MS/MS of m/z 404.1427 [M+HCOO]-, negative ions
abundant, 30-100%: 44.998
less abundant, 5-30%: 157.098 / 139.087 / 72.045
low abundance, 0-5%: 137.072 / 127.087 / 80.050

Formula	C16H20F3N3O3
Precursor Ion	C17H21F3N3O5-
Fragments	157.098 C7H13N2O2-, 139.087 C7H11N2O-, 72.045 C3H6NO-
Smiles	CNC(=O)CC1CN(C(=O)NCc2cccc(C(F)(F)F)c2)CC1O
Instrument	Orbitrap ID-X
Collision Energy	60% (normalized)
